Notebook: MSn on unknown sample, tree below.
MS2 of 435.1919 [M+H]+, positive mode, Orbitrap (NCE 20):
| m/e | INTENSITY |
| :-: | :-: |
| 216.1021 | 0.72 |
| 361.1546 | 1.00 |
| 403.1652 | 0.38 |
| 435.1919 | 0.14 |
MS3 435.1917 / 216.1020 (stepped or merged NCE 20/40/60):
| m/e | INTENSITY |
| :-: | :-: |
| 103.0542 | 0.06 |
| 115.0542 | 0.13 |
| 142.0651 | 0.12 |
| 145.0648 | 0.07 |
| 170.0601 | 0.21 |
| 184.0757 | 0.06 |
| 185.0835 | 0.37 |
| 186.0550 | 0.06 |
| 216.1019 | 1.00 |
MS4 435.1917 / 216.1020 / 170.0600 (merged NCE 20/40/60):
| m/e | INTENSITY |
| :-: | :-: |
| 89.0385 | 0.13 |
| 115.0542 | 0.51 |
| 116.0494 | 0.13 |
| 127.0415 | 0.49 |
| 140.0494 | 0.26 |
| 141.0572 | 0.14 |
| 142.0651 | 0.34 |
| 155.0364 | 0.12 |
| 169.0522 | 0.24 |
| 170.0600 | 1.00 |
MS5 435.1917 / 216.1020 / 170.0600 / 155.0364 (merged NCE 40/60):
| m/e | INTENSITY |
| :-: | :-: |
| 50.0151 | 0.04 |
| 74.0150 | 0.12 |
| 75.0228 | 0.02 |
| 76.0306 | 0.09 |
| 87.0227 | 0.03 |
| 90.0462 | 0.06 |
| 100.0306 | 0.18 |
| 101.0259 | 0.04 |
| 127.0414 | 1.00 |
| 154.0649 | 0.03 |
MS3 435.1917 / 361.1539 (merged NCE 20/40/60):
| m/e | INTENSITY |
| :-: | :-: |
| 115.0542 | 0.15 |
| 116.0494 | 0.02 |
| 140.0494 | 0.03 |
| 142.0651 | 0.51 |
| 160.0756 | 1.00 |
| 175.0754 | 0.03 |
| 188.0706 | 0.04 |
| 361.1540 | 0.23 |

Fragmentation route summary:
C25H27N2O5+, minus C12H13NO3 gives C13H14NO2+, minus C2H6O gives C11H8NO+, minus CH3 gives C10H5NO+
C25H27N2O5+, minus C3H6O2 gives C22H21N2O3+
Assigned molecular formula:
C25H26N2O5
Please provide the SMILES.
COC(=O)CC1c2cc(OC)c(OC)cc2CCN1C(=O)c1cc(C)c2ccccc2n1
